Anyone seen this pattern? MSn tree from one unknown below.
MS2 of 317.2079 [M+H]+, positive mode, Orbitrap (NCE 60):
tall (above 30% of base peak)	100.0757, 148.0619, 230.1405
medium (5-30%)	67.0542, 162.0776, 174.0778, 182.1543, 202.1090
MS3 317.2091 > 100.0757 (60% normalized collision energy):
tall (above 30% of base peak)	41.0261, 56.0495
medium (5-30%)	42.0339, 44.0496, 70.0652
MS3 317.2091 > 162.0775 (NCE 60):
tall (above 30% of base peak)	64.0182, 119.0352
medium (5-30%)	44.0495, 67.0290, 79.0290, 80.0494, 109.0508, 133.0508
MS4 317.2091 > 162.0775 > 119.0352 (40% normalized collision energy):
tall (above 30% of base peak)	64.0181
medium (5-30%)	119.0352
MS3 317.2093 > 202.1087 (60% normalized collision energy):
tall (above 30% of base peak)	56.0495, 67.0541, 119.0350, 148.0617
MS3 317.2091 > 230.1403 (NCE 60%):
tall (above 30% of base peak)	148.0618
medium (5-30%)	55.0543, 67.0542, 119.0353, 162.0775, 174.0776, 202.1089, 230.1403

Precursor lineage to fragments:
C16H25N6O+ -(C11H15N5)-> C5H10NO+
C16H25N6O+ -(C9H17NO)-> C7H8N5+ -(C2H5N)-> C5H3N4+
C16H25N6O+ -(C6H13NO)-> C10H12N5+
C16H25N6O+ -(C4H9NO)-> C12H16N5+
formula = C16H24N6O
name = 4-[2-(1-{1H-pyrazolo[3,4-d]pyrimidin-4-yl}piperidin-4-yl)ethyl]morpholine
smiles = C1CN(c2ncnc3[nH]ncc23)CCC1CCN1CCOCC1
